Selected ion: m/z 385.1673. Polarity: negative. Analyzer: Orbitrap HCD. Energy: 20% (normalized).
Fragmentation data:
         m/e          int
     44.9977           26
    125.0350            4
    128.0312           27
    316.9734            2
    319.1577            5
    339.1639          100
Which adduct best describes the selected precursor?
[M+HCOO]-
Q: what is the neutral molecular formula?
C16H22F2N4O2
Tentative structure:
CN(C)C(=O)N1CCC(CNC(=O)Nc2c(F)cccc2F)CC1
